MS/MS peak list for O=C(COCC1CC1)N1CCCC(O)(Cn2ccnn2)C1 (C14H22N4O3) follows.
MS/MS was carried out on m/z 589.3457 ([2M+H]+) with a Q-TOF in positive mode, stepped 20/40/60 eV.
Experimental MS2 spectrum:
295.1770:100 C14H23N4O3+;
96.0797:16 C6H10N+;
180.1410:5
